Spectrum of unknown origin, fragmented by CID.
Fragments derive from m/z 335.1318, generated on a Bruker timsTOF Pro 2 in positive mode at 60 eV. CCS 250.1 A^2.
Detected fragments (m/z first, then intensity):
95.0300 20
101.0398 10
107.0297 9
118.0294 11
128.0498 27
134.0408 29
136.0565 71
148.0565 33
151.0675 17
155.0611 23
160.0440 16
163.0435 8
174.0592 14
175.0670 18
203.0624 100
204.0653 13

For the [M+H]+ case the neutral comes to 335.1318 - 1.0073 = 334.1245 Da.
Accurate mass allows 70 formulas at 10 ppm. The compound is C16H16F2N4O2 (+1.2 ppm, 10 rings plus double bonds).
Here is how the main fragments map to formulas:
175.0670 C10H8FN2+, loss of C6H9FN2O2
174.0592 C10H7FN2+, loss of C6H10FN2O2
101.0398 C5H6FO+, loss of C11H11FN4O
Likely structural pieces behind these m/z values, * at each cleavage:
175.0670 *c1cnn(-c2ccccc2F)c1C
174.0592 *c1cnn(-c2ccccc2F)c1C
Here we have (2S,4R)-4-fluoro-1-[1-(2-fluorophenyl)-5-methyl-1H-pyrazole-4-carbonyl]pyrrolidine-2-carboxamide, C16H16F2N4O2, whose SMILES is C1(F)CC(C(N)=O)N(C(=O)c2cnn(-c3ccccc3F)c2C)C1.
